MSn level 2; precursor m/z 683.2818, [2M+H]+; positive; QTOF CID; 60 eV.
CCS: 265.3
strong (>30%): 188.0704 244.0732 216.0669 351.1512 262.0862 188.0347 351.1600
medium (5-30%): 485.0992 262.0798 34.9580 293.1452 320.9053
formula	C18H19N3O4
smiles	O(CC1CC=CC1)C(=O)c1nnn(-c2ccc3c(c2)OCCO3)c1C
name	(cyclopent-3-en-1-yl)methyl 1-(2,3-dihydro-1,4-benzodioxin-6-yl)-5-methyl-1H-1,2,3-triazole-4-carboxylate
